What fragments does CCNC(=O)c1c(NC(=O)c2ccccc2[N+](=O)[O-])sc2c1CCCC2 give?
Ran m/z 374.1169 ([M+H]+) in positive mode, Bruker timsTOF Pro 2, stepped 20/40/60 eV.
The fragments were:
peak_mz | Intensity | ion
:--- | :--- | :---
329.059 | 100 | C16H13N2O4S+
257.074 | 3 | C14H13N2OS+
243.060 | 10 | C13H11N2OS+
224.099 | 3 | 
179.041 | 9 | C9H9NOS+
151.046 | 3 | C8H9NS+
151.010 | 9 | C7H5NOS+
150.023 | 7 | 
134.025 | 61 | C7H4NO2+
104.026 | 55 | 
76.032 | 6 | C6H4+
CCS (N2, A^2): 186.4
